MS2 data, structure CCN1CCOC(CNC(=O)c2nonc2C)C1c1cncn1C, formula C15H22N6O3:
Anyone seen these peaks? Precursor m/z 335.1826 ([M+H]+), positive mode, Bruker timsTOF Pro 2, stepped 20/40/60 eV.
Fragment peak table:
126.092:999 335.183:554 83.060:400 264.110:264 207.088:175 98.060:106 278.161:78 180.077:74 96.068:56 253.130:53 223.083:47 123.055:35 109.076:27 95.060:23
CCS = 175.6
